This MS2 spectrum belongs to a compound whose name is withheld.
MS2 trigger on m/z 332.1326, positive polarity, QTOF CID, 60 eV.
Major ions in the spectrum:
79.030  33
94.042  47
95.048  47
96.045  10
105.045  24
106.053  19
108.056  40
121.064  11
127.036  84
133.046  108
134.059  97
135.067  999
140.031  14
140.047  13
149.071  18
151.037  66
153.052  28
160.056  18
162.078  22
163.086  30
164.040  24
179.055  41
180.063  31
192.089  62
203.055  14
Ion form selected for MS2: [M+H]+. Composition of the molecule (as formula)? C16H15F2N5O. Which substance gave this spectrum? 5-(3,4-difluorophenyl)-1-{3-methyl-[1,2,4]triazolo[4,3-b]pyridazin-6-yl}pyrrolidin-3-ol. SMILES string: Cc1nnc2ccc(N3CC(O)CC3c3ccc(F)c(F)c3)nn12.
